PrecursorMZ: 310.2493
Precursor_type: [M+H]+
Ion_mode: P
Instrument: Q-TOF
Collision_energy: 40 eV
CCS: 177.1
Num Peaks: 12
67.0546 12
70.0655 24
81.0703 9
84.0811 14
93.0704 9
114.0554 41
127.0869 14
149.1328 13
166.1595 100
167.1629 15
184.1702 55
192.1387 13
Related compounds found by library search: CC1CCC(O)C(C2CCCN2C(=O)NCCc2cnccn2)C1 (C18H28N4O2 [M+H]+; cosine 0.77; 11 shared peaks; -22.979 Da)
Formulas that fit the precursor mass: C17H31N3O2 (+1.3 ppm), C12H32ClN7 (+4.0 ppm), C13H27N9 (+10.0 ppm); 7 CHNOPSFCl formulas within 10 ppm
Formula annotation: C17H31N3O2
Precursor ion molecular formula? C17H32N3O2+
Which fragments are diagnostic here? 70.0655 = pyrrolinium (proline/pyrrolidine immonium)
Moieties: alcohol, primary amine, urea, pyrrolidine
Common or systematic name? N-[(1-aminocyclobutyl)methyl]-2-(2-hydroxy-5-methylcyclohexyl)pyrrolidine-1-carboxamide
Identify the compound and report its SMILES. CC1CCC(O)C(C2CCCN2C(=O)NCC2(N)CCC2)C1
